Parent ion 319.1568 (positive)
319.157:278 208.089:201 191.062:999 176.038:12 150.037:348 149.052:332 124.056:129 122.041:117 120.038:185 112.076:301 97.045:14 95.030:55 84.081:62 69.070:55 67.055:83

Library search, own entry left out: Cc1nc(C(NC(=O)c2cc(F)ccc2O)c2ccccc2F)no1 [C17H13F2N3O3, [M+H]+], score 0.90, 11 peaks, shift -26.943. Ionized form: [M+H]+. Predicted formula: C16H19FN4O2. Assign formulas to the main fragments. 208.089 C10H11FN3O+; 191.062 C10H8FN2O+; 150.037 C8H5FNO+; 149.052 C8H6FN2+; 112.076 C6H10NO+. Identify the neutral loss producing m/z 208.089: C6H9NO. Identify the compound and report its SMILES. c1(C(NC(=O)C2CCC(N)C2)c2ccccc2F)noc(C)n1. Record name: 3-amino-N-[(2-fluorophenyl)(5-methyl-1,2,4-oxadiazol-3-yl)methyl]cyclopentane-1-carboxamide. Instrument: Bruker timsTOF Pro 2. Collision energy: 20/40/60 eV combined. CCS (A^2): 179.7.
